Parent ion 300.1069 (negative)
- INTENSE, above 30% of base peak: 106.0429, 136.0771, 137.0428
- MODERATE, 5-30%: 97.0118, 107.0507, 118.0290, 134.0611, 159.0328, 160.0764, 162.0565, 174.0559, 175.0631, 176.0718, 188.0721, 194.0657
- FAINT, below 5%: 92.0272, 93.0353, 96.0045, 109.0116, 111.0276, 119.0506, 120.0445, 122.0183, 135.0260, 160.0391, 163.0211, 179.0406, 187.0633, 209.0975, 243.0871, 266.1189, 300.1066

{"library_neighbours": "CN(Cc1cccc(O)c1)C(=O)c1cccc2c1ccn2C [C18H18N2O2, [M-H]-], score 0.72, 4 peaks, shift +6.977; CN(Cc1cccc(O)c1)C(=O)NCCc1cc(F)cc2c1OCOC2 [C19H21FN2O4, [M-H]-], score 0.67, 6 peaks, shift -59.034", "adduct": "[M-H]-", "formula": "C17H19NO2S", "fragments": "137.0428 C8H9S-; 136.0771 C8H10NO-; 106.0429 C7H6O-", "groups": "amide; phenol; benzene ring; thiophene", "smiles": "Cc1ccc(C2CC2C(=O)N(C)Cc2cccc(O)c2)s1", "instrument": "Bruker timsTOF Pro 2", "collision_energy": "40 eV", "ccs": "176.6"}
